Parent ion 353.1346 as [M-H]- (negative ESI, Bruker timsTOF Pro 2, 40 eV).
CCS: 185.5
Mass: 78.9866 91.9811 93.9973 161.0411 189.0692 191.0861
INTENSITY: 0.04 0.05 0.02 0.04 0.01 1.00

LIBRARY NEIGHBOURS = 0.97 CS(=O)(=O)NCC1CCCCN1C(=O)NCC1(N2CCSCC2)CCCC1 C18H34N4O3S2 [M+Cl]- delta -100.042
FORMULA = C17H23FN2O3S
GROUPS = amide, sulfonamide, benzene ring, piperidine, aryl fluoride
SMILES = C(=Cc1ccc(F)cc1)CC(=O)N1CCCCC1CNS(C)(=O)=O
